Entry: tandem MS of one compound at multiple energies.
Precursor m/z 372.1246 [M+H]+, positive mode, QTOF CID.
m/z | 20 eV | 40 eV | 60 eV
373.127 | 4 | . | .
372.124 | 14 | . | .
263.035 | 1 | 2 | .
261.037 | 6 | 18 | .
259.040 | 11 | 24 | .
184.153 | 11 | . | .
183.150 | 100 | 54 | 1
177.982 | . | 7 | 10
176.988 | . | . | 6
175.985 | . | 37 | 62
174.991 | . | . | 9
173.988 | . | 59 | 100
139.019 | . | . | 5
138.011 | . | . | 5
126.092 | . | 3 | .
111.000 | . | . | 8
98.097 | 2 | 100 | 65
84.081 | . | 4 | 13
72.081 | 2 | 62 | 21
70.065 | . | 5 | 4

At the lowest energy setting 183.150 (C10H19N2O+) is the base peak; at the highest, 173.988 (C7H6Cl2N+) is.
1. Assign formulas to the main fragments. 259.040 C11H13Cl2N2O+; 183.150 C10H19N2O+; 173.988 C7H6Cl2N+; 98.097 C6H12N+; 84.081 C5H10N+; 72.081 C4H10N+
2. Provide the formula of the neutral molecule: C17H23Cl2N3O2
3. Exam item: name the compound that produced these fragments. N-(2,5-dichlorophenyl)-2-{ethyl[2-oxo-2-(piperidin-1-yl)ethyl]amino}acetamide
4. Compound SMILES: CCN(CC(=O)Nc1cc(Cl)ccc1Cl)CC(=O)N1CCCCC1
